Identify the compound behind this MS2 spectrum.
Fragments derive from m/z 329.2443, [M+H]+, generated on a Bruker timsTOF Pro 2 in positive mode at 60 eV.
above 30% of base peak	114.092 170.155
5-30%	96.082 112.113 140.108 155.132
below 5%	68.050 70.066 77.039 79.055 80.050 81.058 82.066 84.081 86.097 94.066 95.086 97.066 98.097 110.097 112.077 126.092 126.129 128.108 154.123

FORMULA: C17H32N2O4
GROUPS: carboxylic acid; amide; tertiary amine; morpholine
SMILES: CC(C)CC(NC(=O)C(C(C)C)N1CC(C)OC(C)C1)C(=O)O
